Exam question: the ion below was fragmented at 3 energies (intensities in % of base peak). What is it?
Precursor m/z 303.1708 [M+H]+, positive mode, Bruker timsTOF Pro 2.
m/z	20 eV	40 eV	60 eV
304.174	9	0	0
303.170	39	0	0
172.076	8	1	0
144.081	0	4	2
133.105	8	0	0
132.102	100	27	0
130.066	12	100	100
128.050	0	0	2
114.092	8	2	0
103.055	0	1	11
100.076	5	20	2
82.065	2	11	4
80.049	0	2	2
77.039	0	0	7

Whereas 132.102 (C6H14NO2+) is the most intense fragment under gentle conditions, 130.066 (C9H8N+) prevails under harsh ones.
fragments	132.102 C6H14NO2+; 130.066 C9H8N+; 100.076 C5H10NO+; 82.065 C5H8N+
formula	C17H22N2O3
smiles	COC1CC(CO)N(C(=O)CCc2ccc3[nH]ccc3c2)C1
